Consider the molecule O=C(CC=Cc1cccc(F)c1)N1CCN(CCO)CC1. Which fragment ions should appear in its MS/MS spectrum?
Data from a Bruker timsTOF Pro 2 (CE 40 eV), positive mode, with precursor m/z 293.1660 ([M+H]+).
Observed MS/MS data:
135.0611 <999> <C9H8F+>
131.1184 <769> <C6H15N2O+>
88.0757 <281> <C4H10NO+>
115.0545 <240> <C9H7+>
133.0456 <118> <C9H6F+>
250.1245 <88> <C14H17FNO2+>
129.1030 <78> <C6H13N2O+>
109.0451 <72> <C7H6F+>
137.0711 <72> <C7H9N2O+>
70.0654 <71> <C4H8N+>
84.0806 <63> <C5H10N+>
113.1078 <55> <C6H13N2+>
84.0685 <53> <C4H8N2+>
206.0983 <47> <C12H13FNO+>
232.1135 <42> <C14H15FNO+>
163.0550 <34> <C10H8FO+>
145.0449 <29> <C10H6F+>
87.0917 <24> <C4H11N2+>
Collision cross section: 174.6
